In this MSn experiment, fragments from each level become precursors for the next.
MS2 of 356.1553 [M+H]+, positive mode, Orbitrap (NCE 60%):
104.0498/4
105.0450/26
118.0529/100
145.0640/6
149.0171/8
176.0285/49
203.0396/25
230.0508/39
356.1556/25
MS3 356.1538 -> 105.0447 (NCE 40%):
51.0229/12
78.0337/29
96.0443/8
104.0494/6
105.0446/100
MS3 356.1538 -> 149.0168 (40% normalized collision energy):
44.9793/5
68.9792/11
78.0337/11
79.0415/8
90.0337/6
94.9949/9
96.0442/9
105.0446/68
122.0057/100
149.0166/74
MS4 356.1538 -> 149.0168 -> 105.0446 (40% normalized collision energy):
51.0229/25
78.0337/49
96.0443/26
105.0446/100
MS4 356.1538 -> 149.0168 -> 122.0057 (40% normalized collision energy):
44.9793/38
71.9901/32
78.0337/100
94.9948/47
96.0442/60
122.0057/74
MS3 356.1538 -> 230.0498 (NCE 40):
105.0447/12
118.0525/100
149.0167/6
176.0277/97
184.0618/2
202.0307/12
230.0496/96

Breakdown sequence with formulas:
C18H22N5OS+ -(C8H14O)-> C10H8N5S+
Question: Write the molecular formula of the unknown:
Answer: C18H21N5OS
Question: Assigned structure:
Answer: c12nc(-c3cccnc3)cn1nc(N1CCOC3(CCCCC3)C1)s2
